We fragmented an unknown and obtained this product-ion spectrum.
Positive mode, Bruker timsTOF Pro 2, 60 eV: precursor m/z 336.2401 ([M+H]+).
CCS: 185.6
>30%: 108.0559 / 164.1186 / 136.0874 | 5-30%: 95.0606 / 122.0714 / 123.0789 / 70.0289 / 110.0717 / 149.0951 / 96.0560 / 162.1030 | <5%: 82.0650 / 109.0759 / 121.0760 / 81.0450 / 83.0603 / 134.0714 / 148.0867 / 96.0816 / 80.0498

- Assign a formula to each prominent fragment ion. 164.1186 C9H14N3+, 136.0874 C7H10N3+, 123.0789 C8H11O+, 122.0714 C6H8N3+, 110.0717 C5H8N3+, 108.0559 C5H6N3+, 95.0606 C5H7N2+, 70.0289 C3H4NO+
- Suggest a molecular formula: C17H29N5O2
- Sum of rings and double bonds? 6
- Proper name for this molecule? 2-ethyl-2-methyl-N-[1-(1-methyl-1H-pyrazol-4-yl)piperidin-3-yl]morpholine-4-carboxamide
- Inferred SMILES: CCC1(C)CN(C(=O)NC2CCCN(c3cnn(C)c3)C2)CCO1
